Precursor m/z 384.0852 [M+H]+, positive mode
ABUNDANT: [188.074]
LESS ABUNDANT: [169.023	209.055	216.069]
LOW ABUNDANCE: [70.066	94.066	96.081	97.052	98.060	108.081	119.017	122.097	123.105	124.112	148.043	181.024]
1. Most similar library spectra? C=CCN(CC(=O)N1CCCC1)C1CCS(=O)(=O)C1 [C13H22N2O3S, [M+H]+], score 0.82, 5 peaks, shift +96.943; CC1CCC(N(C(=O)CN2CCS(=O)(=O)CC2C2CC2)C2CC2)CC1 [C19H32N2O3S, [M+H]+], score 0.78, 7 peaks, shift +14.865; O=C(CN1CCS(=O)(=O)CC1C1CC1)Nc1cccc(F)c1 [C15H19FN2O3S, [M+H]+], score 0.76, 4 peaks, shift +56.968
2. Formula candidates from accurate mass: C13H15Cl2N9O (+0.7 ppm), C16H18FN3O3S2 (+1.5 ppm), C12H14N7O6P (+9.4 ppm); 161 CHNOPSFCl formulas within 10 ppm
3. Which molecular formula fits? C16H18FN3O3S2
4. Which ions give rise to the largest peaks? 216.069 C9H14NO3S+; 188.074 C8H14NO2S+; 169.023 C7H6FN2S+
5. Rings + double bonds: 9
6. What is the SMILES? O=C(CN(C1CC1)C1CCS(=O)(=O)C1)Nc1nc2ccc(F)cc2s1
7. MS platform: Bruker timsTOF Pro 2
8. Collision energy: 40 eV
9. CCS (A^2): 183.4
